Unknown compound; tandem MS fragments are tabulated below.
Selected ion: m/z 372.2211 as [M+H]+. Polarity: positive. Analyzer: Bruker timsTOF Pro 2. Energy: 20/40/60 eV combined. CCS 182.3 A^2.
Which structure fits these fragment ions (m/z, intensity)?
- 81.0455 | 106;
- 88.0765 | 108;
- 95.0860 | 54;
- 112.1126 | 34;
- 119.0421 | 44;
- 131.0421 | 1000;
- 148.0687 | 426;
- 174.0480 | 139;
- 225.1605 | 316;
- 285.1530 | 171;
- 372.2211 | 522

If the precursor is [M+H]+, then M = 372.2211 - 1.0073 = 371.2138 Da.
Against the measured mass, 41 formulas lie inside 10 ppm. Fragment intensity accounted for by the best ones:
C18H31FN3O2P +0.1 ppm, 100%
C17H27F2N5O2 +1.5 ppm, 100%
C15H29N7O2S +9.4 ppm, 94%
Fragment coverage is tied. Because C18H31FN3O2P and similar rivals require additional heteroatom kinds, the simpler C17H27F2N5O2 is chosen (+1.5 ppm; RDBE 6).
Interpretation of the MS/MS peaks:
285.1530 C13H19F2N4O+, loss of morpholine (C4H9NO)
225.1605 C12H21N2O2+, loss of C5H7F2N3
174.0480 C6H6F2N3O+, loss of C11H22N2O
148.0687 C5H8F2N3+, loss of C12H20N2O2
131.0421 C5H5F2N2+, loss of C12H23N3O2
95.0860 C7H11+, loss of C10H17F2N5O2
88.0765 C4H10NO+, loss of C13H18F2N4O
Q: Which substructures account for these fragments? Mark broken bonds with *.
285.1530 *C1(CNC(=O)NCc2nccn2C(F)F)CCCCC1
225.1605 *C(=O)NCC1(N2CCOCC2)CCCCC1
174.0480 *C(=O)NCc1nccn1C(F)F
148.0687 *NCc1nccn1C(F)F
Structure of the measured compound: 3-{[1-(difluoromethyl)-1H-imidazol-2-yl]methyl}-1-{[1-(morpholin-4-yl)cyclohexyl]methyl}urea, C17H27F2N5O2, O=C(NCc1nccn1C(F)F)NCC1(N2CCOCC2)CCCCC1.
